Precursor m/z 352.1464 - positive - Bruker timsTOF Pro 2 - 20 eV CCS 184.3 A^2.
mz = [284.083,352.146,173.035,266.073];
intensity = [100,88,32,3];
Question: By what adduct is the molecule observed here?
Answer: [M+H]+
Question: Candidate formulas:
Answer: C20H18FN3O2 (+2.3 ppm), C15H27ClNO4P (+7.1 ppm), C14H23ClFN3O4 (+8.6 ppm), C12H25F3NO5P (-8.9 ppm), C10H22ClN9OS (+9.9 ppm); 69 CHNOPSFCl formulas within 10 ppm
Question: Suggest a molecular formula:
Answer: C20H18FN3O2
Question: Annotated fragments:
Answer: 284.083 C15H11FN3O2+, 173.035 C9H5N2O2+
Question: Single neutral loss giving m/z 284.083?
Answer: C5H8
Question: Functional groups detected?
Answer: amide; benzene ring; pyridine; aryl fluoride
Question: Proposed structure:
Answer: O=C(c1coc(-c2cccnc2)n1)N(c1ccc(F)cc1)C1CCCC1
